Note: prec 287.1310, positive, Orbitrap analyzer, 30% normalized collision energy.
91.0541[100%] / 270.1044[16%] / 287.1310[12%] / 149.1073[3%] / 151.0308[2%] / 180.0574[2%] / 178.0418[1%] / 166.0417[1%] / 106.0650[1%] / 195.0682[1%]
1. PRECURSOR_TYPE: [M+H]+
2. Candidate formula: C17H19ClN2
3. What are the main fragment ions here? 270.1044 C17H17ClN+, 91.0541 C7H7+
4. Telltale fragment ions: 91.0541 = benzyl/tropylium
5. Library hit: (3R,4S)-1-Benzyl-4-(4-chlorophenyl)pyrrolidin-3-amine
6. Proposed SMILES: NC1CN(Cc2ccccc2)CC1c1ccc(Cl)cc1
